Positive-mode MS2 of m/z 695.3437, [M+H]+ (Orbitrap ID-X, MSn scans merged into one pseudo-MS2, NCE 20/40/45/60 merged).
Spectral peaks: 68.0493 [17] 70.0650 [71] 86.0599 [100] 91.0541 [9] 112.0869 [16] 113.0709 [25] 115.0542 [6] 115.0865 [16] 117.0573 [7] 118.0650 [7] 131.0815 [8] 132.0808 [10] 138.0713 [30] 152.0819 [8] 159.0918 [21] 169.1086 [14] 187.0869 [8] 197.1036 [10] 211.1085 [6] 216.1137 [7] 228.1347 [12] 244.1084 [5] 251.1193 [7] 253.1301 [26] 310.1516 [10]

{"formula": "C33H43FN10O6", "fragments": "253.1301 C11H17N4O3+, 159.0918 C10H11N2+, 138.0713 C8H9FN+, 115.0865 C5H11N2O+, 113.0709 C5H9N2O+, 86.0599 C4H8NO+, 70.0650 C4H8N+, 68.0493 C4H6N+", "diagnostic_ions": "159.0918 = tryptophan immonium; 70.0650 = pyrrolinium (proline/pyrrolidine immonium)", "name": "Nemifitide", "smiles": "NC(=O)C(Cc1c[nH]c2ccccc12)NC(=O)CNC(=O)C(CCCN=C(N)N)NC(=O)C1CC(O)CN1C(=O)C(N)Cc1ccc(F)cc1"}
